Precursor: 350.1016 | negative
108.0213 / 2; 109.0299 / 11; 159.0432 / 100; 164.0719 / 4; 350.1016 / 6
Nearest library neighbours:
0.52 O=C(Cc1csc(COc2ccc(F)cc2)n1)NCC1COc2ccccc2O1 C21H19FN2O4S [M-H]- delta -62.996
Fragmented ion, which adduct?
[M-H]-
What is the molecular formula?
C18H16F3NO3
Major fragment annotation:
164.0719 C9H10NO2-, 159.0432 C8H6F3-, 109.0299 C6H5O2-
Neutral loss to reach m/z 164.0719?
C9H5F3O
Q: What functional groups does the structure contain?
amide, benzene ring, trifluoromethyl
Tentative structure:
c12ccccc1OCC(CNC(=O)Cc1cccc(C(F)(F)F)c1)O2
Instrument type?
Bruker timsTOF Pro 2
CE:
stepped 20/40/60 eV
Collision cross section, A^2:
183.2
